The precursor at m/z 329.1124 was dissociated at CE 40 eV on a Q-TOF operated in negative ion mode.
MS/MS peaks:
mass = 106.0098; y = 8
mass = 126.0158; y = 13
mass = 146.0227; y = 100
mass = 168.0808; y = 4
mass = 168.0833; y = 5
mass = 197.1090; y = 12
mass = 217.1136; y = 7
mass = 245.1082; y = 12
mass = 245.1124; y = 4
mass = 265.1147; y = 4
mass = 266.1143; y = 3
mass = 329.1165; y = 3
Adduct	[M-H]-
Formula	C15H17F3N2O3
Groups	carboxylic acid; amide; pyridine; piperidine; trifluoromethyl
Smiles	O=C(O)CCC1CCCN(C(=O)c2ncccc2C(F)(F)F)C1
